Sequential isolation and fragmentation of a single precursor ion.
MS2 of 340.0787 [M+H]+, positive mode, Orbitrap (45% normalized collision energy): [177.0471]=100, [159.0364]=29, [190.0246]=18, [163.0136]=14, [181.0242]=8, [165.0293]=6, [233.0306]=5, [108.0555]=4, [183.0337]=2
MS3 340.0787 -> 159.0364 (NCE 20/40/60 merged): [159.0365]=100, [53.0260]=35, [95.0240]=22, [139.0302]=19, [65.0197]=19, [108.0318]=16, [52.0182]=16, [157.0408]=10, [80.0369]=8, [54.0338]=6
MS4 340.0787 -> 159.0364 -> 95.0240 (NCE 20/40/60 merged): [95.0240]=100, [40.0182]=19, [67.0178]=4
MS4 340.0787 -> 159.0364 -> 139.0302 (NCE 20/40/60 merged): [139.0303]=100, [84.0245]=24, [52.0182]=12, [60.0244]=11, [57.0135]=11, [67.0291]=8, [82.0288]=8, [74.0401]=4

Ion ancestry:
C12H12F2N7OS+ -(C6H7N5S)-> C6H5F2N2O+ -(C2H2F2)-> C4H3N2O+
C12H12F2N7OS+ -(C6H7N5S)-> C6H5F2N2O+ -(FH)-> C6H4FN2O+
FORMULA	C12H11F2N7OS
SMILES	c1(-c2cnn(C)c2)nsc(NC(=O)c2ccn(CC(F)F)n2)n1
